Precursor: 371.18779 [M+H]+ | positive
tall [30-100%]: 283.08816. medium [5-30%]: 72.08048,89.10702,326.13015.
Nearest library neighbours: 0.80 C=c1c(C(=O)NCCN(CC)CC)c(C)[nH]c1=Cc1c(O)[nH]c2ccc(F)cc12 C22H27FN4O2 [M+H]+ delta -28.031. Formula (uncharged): C20H23FN4O2. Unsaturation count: 11. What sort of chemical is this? Organoheterocyclic compounds > Indoles and derivatives > Indolines. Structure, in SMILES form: CCNCCNC(=O)c1c(C)[nH]c(C=C2C(=O)Nc3ccc(F)cc32)c1C. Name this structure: N-Desethyl Sunitinib. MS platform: Orbitrap ID-X. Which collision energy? NCE 30.
